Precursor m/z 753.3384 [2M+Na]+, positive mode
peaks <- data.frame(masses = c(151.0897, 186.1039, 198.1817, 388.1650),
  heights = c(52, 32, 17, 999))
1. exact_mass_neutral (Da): 365.1739
2. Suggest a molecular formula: C21H23N3O3
3. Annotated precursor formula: C42H46N6NaO6+
4. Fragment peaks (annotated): 186.1039 C11H12N3+
5. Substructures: amide, benzene ring, pyridine, piperidine
6. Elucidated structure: CC1CN(C(=O)C2CCN(C(=O)c3ccccc3)CC2)c2cccnc2O1
7. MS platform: Bruker timsTOF Pro 2
8. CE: 60 eV
9. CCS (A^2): 262.7
